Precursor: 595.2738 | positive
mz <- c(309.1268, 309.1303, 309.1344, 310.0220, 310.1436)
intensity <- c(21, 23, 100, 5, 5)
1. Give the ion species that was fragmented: [2M+Na]+
2. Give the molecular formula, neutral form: C15H18N4O2
3. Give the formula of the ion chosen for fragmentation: C30H36N8NaO4+
4. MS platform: Bruker timsTOF Pro 2
5. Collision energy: 20 eV
6. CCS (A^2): 250.8
